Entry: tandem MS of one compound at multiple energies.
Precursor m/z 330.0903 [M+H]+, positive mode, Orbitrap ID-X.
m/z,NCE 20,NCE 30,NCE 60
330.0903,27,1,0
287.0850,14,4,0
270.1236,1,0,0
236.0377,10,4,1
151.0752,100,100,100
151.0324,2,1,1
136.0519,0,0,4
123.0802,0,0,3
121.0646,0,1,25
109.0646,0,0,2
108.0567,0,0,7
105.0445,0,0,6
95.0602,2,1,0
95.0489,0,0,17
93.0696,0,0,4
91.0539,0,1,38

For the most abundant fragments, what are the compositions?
151.0752 C9H11O2+, 121.0646 C8H9O+, 95.0489 C6H7O+, 91.0539 C7H7+
Q: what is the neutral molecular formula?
C16H15N3O3S
Translate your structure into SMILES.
COc1cc(CSc2nc(=O)n3ccccc3n2)cc(OC)c1
